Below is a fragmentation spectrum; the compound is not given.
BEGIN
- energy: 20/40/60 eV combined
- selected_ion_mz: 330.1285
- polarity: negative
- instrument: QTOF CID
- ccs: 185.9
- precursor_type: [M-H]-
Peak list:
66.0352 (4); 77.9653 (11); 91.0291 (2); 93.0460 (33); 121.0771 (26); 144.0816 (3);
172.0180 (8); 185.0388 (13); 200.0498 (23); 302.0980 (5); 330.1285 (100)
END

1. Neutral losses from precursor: C2H4 (ethylene) to 302.0980
2. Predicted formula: C17H21N3O2S
3. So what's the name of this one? 1-cyclobutyl-N-(5-methyl-2,3-dihydro-1H-inden-1-yl)-1H-pyrazole-4-sulfonamide
4. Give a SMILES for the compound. Cc1ccc2c(c1)CCC2NS(=O)(=O)c1cnn(C2CCC2)c1
